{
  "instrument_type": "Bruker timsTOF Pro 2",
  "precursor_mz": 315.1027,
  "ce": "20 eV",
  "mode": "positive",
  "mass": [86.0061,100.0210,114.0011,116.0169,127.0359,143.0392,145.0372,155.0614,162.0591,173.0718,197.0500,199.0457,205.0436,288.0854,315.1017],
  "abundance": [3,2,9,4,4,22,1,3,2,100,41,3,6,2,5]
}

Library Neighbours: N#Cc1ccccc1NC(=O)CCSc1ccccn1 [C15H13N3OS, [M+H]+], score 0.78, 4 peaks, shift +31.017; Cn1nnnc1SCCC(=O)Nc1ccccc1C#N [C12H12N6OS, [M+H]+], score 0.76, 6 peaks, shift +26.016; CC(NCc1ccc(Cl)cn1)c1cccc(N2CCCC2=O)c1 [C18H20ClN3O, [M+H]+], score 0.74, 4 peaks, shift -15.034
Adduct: [M+H]+
Formula: C14H14N6OS
Fragments: 205.0436 C10H9N2OS+; 197.0500 C7H9N4OS+; 173.0718 C10H9N2O+; 143.0392 C4H7N4S+; 86.0061 C3H4NS+
Name: N-(2-cyanophenyl)-3-[(1-cyclopropyl-1H-1,2,3,4-tetrazol-5-yl)sulfanyl]propanamide
Smiles: N#Cc1ccccc1NC(=O)CCSc1nnnn1C1CC1
